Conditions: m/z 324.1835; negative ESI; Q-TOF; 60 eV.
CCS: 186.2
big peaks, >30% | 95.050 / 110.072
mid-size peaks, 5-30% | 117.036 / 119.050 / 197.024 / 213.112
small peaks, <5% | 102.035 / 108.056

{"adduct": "[M-H]-", "neutral_mass": "325.1903", "formula": "C18H23N5O", "rdbe": "10", "smiles": "C1CN(C(C(=O)NC2CC2)c2ccccc2)Cc2nnc(CC)n21"}
